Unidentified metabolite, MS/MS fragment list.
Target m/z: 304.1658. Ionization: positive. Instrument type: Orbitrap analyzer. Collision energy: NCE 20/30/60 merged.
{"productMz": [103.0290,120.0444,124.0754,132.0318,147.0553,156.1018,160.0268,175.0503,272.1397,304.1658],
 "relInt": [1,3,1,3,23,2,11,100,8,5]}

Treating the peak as [M+H]+ leaves a neutral of 304.1658 - 1.0073 = 303.1585 Da.
Formula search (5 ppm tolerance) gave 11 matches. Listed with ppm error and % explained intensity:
C8H23ClFN7O2 -0.2 ppm, 71%
C16H21N3O3 +0.8 ppm, 100%
C9H21N9OS -1.5 ppm, 8%
C13H22FN3O4 -3.0 ppm, 2%
C10H22N7O2P +4.2 ppm, 4%
The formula C16H21N3O3 best accounts for the observed fragments, at +0.8 ppm and RDBE 8.
Fragments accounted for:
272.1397 C15H18N3O2+, loss of methanol (CH4O)
175.0503 C9H7N2O2+, loss of C7H15NO
160.0268 C8H4N2O2+, loss of C8H18NO
147.0553 C8H7N2O+, loss of C8H15NO2
Likely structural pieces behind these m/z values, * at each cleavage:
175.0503 *C(=O)c1cnn2cc(OC)ccc12
160.0268 *Oc1ccc2c(C(*)=O)cnn2c1
147.0553 *c1cnn2cc(OC)ccc12
With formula C16H21N3O3, the structure that explains the spectrum is COc1ccc2c(C(=O)N3CCCC(C)(OC)C3)cnn2c1.
